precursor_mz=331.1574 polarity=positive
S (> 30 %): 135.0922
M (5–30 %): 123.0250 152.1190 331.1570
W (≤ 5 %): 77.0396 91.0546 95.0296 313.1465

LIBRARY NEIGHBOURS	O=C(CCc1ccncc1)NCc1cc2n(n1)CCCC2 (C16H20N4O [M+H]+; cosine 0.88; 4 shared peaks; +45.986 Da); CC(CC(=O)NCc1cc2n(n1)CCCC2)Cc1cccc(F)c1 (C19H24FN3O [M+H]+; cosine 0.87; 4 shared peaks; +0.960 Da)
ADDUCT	[M+H]+
CANDIDATE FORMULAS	C17H19FN4O2 (+2.8 ppm), C13H24F2O7 (+3.4 ppm), C9H23FN6O4S (+4.8 ppm), C16H23FO6 (+6.8 ppm), C12H22N6O3S (+8.2 ppm); 50 CHNOPSFCl formulas within 10 ppm
FORMULA	C17H19FN4O2
PRECURSOR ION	C17H20FN4O2+
RDBE	10
SMILES	O=C(CNC(=O)c1ccc(F)cc1)NCc1cc2n(n1)CCCC2
INSTRUMENT	Bruker timsTOF Pro 2
COLLISION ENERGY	20/40/60 eV combined
CCS	176.0
